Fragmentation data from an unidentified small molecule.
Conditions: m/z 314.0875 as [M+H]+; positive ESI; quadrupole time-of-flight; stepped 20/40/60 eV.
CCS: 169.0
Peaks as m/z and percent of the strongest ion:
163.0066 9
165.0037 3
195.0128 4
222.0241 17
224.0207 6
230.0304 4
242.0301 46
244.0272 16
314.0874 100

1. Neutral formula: C14H14ClF2N3O
2. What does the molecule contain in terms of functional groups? alcohol; aniline nitrogen; benzene ring; pyrimidine; aryl chloride
3. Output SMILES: CC1(CO)CN(c2nc(C(F)F)nc3ccc(Cl)cc23)C1
4. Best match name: {1-[6-chloro-2-(difluoromethyl)quinazolin-4-yl]-3-methylazetidin-3-yl}methanol
